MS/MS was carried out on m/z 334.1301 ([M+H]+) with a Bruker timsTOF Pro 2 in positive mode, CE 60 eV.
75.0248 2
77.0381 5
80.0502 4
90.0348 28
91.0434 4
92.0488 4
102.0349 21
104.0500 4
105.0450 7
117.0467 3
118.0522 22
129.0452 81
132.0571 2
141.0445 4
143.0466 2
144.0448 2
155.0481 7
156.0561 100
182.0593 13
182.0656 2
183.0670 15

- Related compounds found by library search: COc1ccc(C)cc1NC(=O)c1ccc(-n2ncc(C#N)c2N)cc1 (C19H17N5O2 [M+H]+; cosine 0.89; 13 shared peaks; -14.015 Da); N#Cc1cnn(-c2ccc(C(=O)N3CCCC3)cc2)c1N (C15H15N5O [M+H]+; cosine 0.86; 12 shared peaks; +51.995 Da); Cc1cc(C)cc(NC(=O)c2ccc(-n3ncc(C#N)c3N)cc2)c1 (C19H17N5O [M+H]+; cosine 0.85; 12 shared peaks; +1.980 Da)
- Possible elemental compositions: C18H15N5O2 (+0.7 ppm), C12H22F3NO4S (+2.0 ppm), C14H24Cl2F3N (-2.9 ppm), C18H20FNO2S (+8.8 ppm); 55 CHNOPSFCl formulas within 10 ppm
- Candidate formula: C18H15N5O2
- What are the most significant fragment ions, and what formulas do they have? 183.0670 C10H7N4+, 182.0593 C12H8NO+, 156.0561 C9H6N3+, 104.0500 C7H6N+, 102.0349 C7H4N+, 91.0434 C6H5N+, 90.0348 C6H4N+, 77.0381 C6H5+
- Unsaturation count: 14
- Connectivity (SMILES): COc1ccccc1NC(=O)c1cccc(-n2ncc(C#N)c2N)c1
